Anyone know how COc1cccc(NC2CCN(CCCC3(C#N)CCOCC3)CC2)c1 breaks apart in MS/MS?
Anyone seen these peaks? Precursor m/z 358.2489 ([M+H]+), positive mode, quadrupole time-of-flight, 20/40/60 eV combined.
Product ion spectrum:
84.081 2 C5H10N+
98.097 3 C6H12N+
110.097 5 C7H12N+
122.097 3 C8H12N+
124.112 12 C8H14N+
137.108 5 C8H13N2+
181.134 3 C10H17N2O+
235.181 100 C14H23N2O+
358.249 29 C21H32N3O2+
